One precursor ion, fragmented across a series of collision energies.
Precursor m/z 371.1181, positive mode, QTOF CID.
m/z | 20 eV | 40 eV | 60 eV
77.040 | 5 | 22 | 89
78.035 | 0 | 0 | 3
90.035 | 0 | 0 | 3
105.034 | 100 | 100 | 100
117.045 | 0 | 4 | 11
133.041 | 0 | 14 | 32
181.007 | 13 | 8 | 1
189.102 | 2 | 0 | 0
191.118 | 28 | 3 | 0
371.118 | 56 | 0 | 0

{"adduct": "[M+H]+", "fragments": "191.118 C11H15N2O+, 181.007 C7H5N2O2S+, 117.045 C7H5N2+, 105.034 C7H5O+, 77.040 C6H5+", "formula": "C18H18N4O3S", "smiles": "O=C(c1ccccc1)N1CCN(S(=O)(=O)c2c[nH]c3ncccc23)CC1"}
